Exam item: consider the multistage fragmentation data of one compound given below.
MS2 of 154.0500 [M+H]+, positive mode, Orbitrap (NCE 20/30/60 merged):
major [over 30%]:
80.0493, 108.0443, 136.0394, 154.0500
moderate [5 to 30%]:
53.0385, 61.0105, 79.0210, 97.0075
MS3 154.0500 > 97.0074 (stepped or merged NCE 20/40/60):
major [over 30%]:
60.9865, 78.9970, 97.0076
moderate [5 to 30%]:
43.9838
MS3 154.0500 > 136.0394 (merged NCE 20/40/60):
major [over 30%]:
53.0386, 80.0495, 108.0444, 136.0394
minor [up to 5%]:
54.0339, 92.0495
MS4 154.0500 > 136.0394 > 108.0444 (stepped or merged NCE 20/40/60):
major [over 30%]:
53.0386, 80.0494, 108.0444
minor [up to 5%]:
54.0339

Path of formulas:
C7H8NO3+ -(H2O)-> C7H6NO2+ -(CO)-> C6H6NO+
FORMULA	C7H7NO3
CLASS	Benzene and substituted derivatives / Benzoic acids and derivatives
SMILES	Nc1ccc(O)c(C(=O)O)c1
NAME	5-Aminosalicylic acid
